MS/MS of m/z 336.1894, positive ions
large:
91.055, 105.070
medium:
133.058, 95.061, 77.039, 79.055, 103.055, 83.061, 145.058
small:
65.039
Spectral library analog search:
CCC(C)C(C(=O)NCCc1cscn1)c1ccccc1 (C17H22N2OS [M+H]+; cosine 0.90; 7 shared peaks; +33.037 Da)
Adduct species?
[M+H]+
Molecular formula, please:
C18H23F2N3O
Diagnostic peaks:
91.055 = benzyl/tropylium, 77.039 = phenyl
Which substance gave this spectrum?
N-{2-[1-(difluoromethyl)-1H-imidazol-2-yl]ethyl}-3-methyl-2-phenylpentanamide
Structure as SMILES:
n1(C(F)F)ccnc1CCNC(=O)C(c1ccccc1)C(C)CC
Which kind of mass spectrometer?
Bruker timsTOF Pro 2
Collision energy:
60 eV
CCS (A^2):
179.2
